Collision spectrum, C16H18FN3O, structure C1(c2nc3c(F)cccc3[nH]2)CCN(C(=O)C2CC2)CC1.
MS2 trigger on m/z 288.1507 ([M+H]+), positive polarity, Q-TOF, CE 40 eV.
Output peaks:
s, over 30%: 220.125	203.099 | m, 5 to 30%: 218.109	177.083	137.052	125.052	94.066	82.065	69.034 | w, up to 5%: 191.098	188.074	175.068	165.082
Ion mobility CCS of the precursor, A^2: 163.3
